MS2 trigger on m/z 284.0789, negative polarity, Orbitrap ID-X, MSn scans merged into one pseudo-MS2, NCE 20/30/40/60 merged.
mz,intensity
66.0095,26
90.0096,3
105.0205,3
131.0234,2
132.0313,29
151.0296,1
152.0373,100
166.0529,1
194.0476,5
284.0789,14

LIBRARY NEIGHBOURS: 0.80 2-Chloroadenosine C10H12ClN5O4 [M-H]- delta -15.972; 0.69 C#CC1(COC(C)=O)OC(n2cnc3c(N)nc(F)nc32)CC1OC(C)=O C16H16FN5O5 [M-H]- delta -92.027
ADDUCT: [M-H]-
CANDIDATE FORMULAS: C11H13F2N5S (+0.7 ppm), C10H12FN5O4 (-4.1 ppm), C8H11F4N5O2 (+4.5 ppm), C8H20ClN5S2 (+4.6 ppm); 15 CHNOPSFCl formulas within 5 ppm
FORMULA: C10H12FN5O4
FRAGMENTS: 152.0373 C5H3FN5-, 132.0313 C5H2N5-
NAME: Fludarabine
SMILES: Nc1nc(F)nc2c1ncn2C1OC(CO)C(O)C1O
